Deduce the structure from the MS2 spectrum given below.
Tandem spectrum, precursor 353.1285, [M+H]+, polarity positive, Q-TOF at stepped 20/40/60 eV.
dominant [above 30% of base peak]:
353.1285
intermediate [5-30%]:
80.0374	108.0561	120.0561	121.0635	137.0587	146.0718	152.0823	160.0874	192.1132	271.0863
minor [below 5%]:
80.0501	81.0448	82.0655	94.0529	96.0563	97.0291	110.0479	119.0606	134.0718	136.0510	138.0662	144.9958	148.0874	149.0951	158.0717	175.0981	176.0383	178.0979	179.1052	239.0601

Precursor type [M+H]+; M(neutral) = 353.1285 - 1.0073 = 352.1212 Da.
For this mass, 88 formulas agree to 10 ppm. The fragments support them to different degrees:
C14H18FN6O2P -0.2 ppm, 100%
C13H14F2N8O2 +1.3 ppm, 100%
C15H20N4O4S +2.0 ppm, 100%
C13H25N2O5PS -2.7 ppm, 100%
C13H14F2N8O2 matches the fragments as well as C15H20N4O4S; still, the formula is C15H20N4O4S (+2.0 ppm, RDBE 8).
Reading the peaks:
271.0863 C10H15N4O3S+, loss of C5H6O
160.0874 C9H10N3+, loss of C6H11NO4S
152.0823 C7H10N3O+, loss of C8H11NO3S
146.0718 C8H8N3+, loss of C7H13NO4S
120.0561 C6H6N3+, loss of C9H15NO4S
108.0561 C5H6N3+, loss of C10H15NO4S
80.0374 C4H4N2+, loss of C11H17N2O4S
Cleaved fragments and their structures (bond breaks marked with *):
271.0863 *S(=O)(=O)NCC1CC(OC)CN1c1ccncn1
160.0874 *CC1CC(*)CN1c1ccncn1
152.0823 *C(CN(*)c1ccncn1)OC
146.0718 *C1CC(*)N(c2ccncn2)C1
Result: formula C15H20N4O4S, SMILES c1nccc(N2CC(OC)CC2CNS(=O)(=O)c2ccc(C)o2)n1
